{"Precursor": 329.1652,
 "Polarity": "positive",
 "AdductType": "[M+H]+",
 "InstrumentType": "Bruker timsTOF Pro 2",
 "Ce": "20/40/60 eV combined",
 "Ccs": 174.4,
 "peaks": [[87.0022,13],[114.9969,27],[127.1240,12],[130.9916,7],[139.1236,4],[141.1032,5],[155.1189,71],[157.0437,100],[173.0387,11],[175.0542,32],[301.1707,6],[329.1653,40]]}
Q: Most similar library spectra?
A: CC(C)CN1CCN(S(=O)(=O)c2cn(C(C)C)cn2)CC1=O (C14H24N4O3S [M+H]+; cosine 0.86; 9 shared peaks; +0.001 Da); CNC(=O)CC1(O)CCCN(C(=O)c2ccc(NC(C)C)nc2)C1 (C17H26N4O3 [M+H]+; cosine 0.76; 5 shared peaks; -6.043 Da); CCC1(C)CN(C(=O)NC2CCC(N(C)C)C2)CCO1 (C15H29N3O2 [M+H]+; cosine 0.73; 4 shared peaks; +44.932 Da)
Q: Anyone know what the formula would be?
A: C14H24N4O3S
Q: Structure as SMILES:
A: CC(C)n1cnc(S(=O)(=O)N2C(C)C(=O)N(C)C(C)C2C)c1
Q: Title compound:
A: 1,3,5,6-tetramethyl-4-{[1-(propan-2-yl)-1H-imidazol-4-yl]sulfonyl}piperazin-2-one
